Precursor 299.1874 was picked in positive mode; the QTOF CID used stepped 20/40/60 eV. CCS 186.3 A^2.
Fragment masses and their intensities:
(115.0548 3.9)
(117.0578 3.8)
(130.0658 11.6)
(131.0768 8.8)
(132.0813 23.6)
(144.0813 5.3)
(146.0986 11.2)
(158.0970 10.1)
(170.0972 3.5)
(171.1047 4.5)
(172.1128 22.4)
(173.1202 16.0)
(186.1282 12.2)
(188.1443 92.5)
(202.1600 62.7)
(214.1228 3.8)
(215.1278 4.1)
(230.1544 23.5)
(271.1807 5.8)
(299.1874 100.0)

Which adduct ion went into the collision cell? [M+H]+. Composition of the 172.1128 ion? C12H14N+. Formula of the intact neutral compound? C17H22N4O. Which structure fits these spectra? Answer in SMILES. CC(C)(C)c1ccc2c(c1)CN(C(=O)Cn1ccnn1)CC2.
